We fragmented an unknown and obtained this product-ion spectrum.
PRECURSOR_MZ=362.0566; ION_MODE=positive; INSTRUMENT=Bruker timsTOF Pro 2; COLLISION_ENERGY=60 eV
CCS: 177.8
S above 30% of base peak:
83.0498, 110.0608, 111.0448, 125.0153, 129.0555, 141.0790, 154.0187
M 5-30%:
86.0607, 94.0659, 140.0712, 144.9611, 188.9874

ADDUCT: [M+H]+
NEUTRAL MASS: 361.0484
PRECURSOR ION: C15H18Cl2NO5+
FRAGMENTS: 129.0555 C6H9O3+; 125.0153 C7H6Cl+; 111.0448 C6H7O2+; 110.0608 C6H8NO+; 83.0498 C5H7O+
DIAGNOSTIC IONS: 125.0153 = chlorobenzyl
FORMULA: C15H17Cl2NO5
RDBE: 7
GROUPS: carboxylic acid, amide, benzene ring, aryl chloride
SMILES: CC(Oc1ccc(Cl)cc1Cl)C(=O)NC1(CC(=O)O)CCOC1
